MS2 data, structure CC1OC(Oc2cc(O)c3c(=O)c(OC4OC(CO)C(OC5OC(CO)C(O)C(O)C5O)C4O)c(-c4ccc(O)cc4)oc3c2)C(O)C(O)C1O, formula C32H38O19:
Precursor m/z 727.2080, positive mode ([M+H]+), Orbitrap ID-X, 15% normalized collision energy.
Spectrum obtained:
> 30 % at m/z 433.1132 [C21H21O10+],287.0554 [C15H11O6+].
5–30 % at m/z 145.0493 [C6H9O4+],133.0492 [C5H9O4+].
≤ 5 % at m/z 85.0281 [C4H5O2+],115.0387 [C5H7O3+],127.0387 [C6H7O3+],163.0599 [C6H11O5+],97.0282 [C5H5O2+].
